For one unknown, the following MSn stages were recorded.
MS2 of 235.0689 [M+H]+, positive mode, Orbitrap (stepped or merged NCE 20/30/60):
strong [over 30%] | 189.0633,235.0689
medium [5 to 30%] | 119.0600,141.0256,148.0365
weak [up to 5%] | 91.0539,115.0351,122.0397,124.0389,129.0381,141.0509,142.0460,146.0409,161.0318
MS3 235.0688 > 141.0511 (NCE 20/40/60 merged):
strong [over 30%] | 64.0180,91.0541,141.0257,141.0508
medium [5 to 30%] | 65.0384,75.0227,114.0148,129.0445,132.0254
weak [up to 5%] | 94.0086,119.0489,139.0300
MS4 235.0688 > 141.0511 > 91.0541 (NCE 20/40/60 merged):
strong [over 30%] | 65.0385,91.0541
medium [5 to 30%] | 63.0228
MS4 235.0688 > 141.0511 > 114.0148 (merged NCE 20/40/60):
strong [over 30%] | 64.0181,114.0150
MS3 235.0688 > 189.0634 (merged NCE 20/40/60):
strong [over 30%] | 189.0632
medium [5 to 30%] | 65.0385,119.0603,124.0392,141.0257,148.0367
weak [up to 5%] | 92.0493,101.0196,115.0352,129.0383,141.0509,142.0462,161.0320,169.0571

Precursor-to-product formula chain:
C9H10F3N2O2+ -(CH2O2)-> C8H8F3N2+
Which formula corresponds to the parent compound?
C9H9F3N2O2
What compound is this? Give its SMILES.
O=C(O)Cn1nc(C(F)(F)F)c2c1CCC2
